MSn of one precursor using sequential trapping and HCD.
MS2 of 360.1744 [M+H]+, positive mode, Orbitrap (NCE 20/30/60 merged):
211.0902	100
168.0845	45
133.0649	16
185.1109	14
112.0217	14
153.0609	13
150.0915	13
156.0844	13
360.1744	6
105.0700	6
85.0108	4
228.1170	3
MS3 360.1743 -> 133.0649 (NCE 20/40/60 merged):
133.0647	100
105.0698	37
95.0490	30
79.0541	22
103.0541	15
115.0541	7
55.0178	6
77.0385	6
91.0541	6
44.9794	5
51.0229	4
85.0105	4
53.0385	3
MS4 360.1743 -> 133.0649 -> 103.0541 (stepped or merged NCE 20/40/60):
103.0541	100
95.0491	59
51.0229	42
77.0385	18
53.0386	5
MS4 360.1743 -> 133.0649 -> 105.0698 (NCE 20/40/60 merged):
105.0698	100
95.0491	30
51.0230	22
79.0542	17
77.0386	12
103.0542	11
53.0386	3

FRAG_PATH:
C19H26N3O2S+ -(C10H17N3OS)-> C9H9O+ -(CH2O)-> C8H7+
C19H26N3O2S+ -(C10H17N3OS)-> C9H9O+ -(CO)-> C8H9+
- Proposed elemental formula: C19H25N3O2S
- Candidate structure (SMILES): CC(C)(C)c1nc(CCNC(=O)NC2c3ccccc3CC2O)cs1
